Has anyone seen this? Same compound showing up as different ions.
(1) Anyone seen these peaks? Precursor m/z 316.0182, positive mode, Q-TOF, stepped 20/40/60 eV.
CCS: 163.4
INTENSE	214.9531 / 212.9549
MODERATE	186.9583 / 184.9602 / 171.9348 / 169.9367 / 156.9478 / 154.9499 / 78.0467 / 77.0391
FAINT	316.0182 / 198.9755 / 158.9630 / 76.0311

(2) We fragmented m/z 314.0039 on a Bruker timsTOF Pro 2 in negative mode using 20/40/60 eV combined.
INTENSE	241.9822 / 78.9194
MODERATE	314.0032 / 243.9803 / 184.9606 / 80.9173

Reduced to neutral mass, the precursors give 315.0109 from 316.0182 as [M+H]+; 315.0112 from 314.0039 as [M-H]-.
formula: C12H14BrNO4
fragments: from the [M-H]- precursor, 241.9822 C9H9BrNO2-, 184.9606 C7H6BrO-, 78.9194 Br-
smiles: COc1cc(C(=O)N(C)CCC(=O)O)ccc1Br
